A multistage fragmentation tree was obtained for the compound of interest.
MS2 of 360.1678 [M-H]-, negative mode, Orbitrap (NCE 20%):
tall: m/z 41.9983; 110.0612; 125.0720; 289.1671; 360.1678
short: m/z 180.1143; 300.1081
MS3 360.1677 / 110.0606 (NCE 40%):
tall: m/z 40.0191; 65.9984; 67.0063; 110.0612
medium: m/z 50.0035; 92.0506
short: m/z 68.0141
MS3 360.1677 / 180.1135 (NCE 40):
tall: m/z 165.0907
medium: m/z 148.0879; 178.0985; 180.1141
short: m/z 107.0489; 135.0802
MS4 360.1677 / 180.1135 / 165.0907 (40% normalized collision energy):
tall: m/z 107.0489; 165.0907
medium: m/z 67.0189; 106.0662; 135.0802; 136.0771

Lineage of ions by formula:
C17H22N5O4-, minus C11H14N4O3 gives C6H8NO-
C17H22N5O4-, minus C8H8N2O3 gives C9H14N3O-, minus CH3 gives C8H11N3O-
Question: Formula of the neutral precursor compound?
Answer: C17H23N5O4
Question: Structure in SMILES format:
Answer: CC(C)c1cc(NC(=O)C(=O)Nc2cc(C3CCCOC3)nn2C)no1
